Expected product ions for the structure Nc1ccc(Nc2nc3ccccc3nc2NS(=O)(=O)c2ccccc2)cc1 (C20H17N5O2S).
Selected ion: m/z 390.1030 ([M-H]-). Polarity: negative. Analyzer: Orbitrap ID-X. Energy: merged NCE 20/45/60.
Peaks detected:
390.1012(100) = C20H16N5O2S-
141.0004(73)
248.0924(25) = C14H10N5-
63.9617(21) = O2S-
299.1283(16)
221.0817(8)
93.0337(8)
156.0429(5) = C8H4N4-
